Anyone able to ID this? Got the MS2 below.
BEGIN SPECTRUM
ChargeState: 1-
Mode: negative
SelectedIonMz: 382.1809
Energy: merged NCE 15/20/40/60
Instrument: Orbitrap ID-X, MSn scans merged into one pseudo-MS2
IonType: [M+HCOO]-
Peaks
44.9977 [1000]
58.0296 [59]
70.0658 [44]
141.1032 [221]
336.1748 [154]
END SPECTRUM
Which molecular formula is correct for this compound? C17H27N3O2S. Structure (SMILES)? CC(=O)N1CCCN(C(=O)NC(CC(C)C)c2cccs2)CC1.
